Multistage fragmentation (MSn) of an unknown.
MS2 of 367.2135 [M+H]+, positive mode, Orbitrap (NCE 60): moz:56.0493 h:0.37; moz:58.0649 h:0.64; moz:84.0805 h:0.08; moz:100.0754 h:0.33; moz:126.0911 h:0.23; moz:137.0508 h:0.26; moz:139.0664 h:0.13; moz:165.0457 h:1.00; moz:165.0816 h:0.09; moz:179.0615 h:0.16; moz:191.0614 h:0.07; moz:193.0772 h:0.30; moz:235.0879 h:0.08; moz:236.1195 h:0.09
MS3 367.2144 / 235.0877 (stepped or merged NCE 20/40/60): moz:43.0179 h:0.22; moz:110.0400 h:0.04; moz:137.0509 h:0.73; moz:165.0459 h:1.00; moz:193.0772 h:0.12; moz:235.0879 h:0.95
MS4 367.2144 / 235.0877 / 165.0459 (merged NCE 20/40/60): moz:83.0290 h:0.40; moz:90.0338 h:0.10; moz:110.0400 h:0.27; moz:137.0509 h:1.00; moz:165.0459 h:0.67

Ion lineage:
C18H28FN4O3+, minus C6H16N2O gives C12H12FN2O2+, minus C4H6O gives C8H6FN2O+
Q: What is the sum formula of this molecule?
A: C18H27FN4O3
Q: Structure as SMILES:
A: c1(N2CCCN(C(C)=O)CC2)ccc(F)cc1NC(=O)NC(C)(C)CO
